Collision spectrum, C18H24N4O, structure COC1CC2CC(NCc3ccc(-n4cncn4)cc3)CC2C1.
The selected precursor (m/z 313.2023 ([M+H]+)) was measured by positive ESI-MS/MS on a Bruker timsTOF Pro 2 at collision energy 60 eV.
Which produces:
  77.0389	45 <C6H5+>
  78.0339	10
  79.0543	3 <C6H7+>
  102.0339	2 <C7H4N+>
  104.0498	100 <C7H6N+>
  131.0607	16
  158.0716	7 <C9H8N3+>
